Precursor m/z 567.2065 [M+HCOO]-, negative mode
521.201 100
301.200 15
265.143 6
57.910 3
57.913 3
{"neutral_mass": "522.2101", "formula": "C26H34O11", "fragments": "521.201 C26H33O11-, 265.143 C15H21O4-", "smiles": "COc1cc(C2c3cc(O)c(OC)cc3CC(COC3OC(CO)C(O)C(O)C3O)C2CO)ccc1O", "instrument": "Orbitrap ID-X", "collision_energy": "15% (normalized)"}
